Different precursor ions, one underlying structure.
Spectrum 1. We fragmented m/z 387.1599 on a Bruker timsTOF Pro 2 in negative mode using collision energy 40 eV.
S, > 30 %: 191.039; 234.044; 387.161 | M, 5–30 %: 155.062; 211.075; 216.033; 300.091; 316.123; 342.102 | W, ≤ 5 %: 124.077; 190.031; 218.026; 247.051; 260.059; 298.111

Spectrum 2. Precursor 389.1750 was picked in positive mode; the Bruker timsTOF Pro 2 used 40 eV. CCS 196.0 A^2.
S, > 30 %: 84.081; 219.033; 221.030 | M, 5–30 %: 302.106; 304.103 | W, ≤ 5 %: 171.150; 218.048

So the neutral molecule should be 388.1672 from 387.1599 as [M-H]-; 388.1677 from 389.1750 as [M+H]+.
Give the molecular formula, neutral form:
C20H25ClN4O2
Formula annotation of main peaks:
from the [M-H]- precursor, 342.102 C18H17ClN3O2-, 316.123 C17H19ClN3O-, 300.091 C16H15ClN3O-, 234.044 C11H9ClN3O-, 191.039 C10H8ClN2-
Elucidated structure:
CCNC(=O)CC1CCCCN1C(=O)c1nc(-c2cccc(Cl)c2)[nH]c1C
